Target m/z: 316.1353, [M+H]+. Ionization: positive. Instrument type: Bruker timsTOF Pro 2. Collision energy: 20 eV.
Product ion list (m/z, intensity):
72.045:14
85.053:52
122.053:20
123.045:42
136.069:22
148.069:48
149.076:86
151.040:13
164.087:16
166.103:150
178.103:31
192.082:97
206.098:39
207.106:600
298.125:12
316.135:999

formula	C18H18FNO3
smiles	O=C(COc1ccccc1O)N1CCC(c2ccc(F)cc2)C1
name	1-[3-(4-fluorophenyl)pyrrolidin-1-yl]-2-(2-hydroxyphenoxy)ethan-1-one
